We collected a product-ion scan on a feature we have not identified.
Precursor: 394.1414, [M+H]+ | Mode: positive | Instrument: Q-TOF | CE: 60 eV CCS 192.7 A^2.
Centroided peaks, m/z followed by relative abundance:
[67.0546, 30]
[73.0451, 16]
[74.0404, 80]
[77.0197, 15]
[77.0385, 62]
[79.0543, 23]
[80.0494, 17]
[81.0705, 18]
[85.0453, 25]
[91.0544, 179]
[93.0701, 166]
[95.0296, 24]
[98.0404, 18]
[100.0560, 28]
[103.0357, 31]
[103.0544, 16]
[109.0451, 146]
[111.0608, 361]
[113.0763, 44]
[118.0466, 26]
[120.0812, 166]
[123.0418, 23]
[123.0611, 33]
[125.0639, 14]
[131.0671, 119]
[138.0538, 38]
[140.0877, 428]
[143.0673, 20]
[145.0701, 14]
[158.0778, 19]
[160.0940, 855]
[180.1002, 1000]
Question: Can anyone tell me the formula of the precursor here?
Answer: C16H23F3N3O3S+
Question: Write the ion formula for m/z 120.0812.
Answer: C8H10N+
Question: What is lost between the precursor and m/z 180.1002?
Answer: C8H10N2O3S
Question: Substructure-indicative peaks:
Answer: 77.0385 = phenyl
Question: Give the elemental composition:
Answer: C16H22F3N3O3S
Question: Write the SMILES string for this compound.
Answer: CC1(C)C(C(F)(F)F)CCN1CCC(=O)Nc1cccc(S(N)(=O)=O)c1
